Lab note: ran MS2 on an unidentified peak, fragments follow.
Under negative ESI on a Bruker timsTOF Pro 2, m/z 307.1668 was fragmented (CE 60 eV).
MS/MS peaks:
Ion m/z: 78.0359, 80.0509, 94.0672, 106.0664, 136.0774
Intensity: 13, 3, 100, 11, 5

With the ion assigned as [M-H]-, the free molecule has mass 307.1668 + 1.0073 = 308.1741.
Of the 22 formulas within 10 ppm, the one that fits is C16H24N2O4 (+1.5 ppm, RDBE 6).
Observed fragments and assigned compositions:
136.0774 C8H10NO-, loss of C8H13NO3
106.0664 C7H8N-, loss of C9H15NO4
94.0672 C6H8N-, loss of C10H15NO4
78.0359 C5H4N-, loss of C11H19NO4
Structural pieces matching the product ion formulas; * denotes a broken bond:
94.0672 *c1ccc(C)n1C
Top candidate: 2-[(1,5-dimethyl-1H-pyrrol-2-yl)formamido]-2-(3-methoxycyclohexyl)acetic acid, C16H24N2O4, SMILES COC1CCCC(C(NC(=O)c2ccc(C)n2C)C(=O)O)C1
